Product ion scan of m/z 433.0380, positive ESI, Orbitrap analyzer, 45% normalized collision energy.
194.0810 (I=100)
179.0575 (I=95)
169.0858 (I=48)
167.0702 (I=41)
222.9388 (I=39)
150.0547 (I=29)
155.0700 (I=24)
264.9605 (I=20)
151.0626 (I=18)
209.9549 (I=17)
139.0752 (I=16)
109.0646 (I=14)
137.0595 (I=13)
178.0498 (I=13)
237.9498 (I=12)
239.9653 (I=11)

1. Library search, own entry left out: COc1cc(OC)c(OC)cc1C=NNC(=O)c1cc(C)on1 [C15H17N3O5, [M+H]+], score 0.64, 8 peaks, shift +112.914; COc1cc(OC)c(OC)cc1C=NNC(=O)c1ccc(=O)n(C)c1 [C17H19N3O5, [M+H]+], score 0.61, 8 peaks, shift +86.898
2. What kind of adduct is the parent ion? [M+H]+
3. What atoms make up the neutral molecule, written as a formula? C19H17BrN2O5
4. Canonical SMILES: COc1cc(OC)c(C=NNC(=O)c2cc3cc(Br)ccc3o2)c(OC)c1
